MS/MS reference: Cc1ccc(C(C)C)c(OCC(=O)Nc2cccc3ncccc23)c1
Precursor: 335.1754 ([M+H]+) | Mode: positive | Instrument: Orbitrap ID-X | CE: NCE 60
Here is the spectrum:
**> 30 %** 185.0710 [C11H9N2O+]
**5–30 %** 157.0760 [C10H9N2+]; 143.0729 [C10H9N+]; 145.0759 [C9H9N2+]
**≤ 5 %** 144.0681 [C9H8N2+]
